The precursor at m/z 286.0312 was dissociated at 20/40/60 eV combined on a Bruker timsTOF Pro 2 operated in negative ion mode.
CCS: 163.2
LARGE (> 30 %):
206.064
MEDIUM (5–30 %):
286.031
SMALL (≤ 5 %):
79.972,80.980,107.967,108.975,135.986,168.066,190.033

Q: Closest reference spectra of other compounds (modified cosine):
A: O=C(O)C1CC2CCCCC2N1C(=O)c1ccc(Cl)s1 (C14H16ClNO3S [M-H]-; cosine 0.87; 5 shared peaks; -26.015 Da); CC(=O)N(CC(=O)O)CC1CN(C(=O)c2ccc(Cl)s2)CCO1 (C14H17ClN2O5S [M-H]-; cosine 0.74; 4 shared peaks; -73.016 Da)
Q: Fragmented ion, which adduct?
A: [M-H]-
Q: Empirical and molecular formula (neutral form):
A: C12H14ClNO3S
Q: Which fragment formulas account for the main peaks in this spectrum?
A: 206.064 C11H12NOS-; 135.986 C6H2NOS-; 79.972 C4S-
Q: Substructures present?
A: carboxylic acid; amide; piperidine; thiophene; aryl chloride
Q: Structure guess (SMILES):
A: CC1CCCN(C(=O)c2ccc(Cl)s2)C1C(=O)O
